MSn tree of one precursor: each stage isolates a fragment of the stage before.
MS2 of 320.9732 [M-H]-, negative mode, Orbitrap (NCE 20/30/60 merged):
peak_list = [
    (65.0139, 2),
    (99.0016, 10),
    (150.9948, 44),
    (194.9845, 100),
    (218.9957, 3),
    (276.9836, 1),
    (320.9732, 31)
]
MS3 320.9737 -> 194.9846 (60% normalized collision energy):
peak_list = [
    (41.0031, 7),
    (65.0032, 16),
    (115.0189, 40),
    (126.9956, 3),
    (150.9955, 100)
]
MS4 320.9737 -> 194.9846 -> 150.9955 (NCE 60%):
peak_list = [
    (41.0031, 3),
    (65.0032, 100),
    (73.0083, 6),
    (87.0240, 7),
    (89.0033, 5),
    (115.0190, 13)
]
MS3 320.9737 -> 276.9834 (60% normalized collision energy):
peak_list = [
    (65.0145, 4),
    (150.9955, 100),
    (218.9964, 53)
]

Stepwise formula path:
C13H6ClN2O4S- -(C4H2N2OS)-> C9H4ClO3- -(CO2)-> C8H4ClO-
C13H6ClN2O4S- -(CO2)-> C12H6ClN2O2S-
FORMULA: C13H7ClN2O4S
SMILES: O=C(Nc1nccs1)c1c(O)c2cc(Cl)ccc2oc1=O
